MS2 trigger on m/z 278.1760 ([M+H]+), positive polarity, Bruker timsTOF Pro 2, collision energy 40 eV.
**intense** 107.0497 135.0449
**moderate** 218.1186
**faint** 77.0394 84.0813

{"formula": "C16H23NO3", "smiles": "CC(C)OC1CCCN(Cc2ccc(C(=O)O)cc2)C1"}
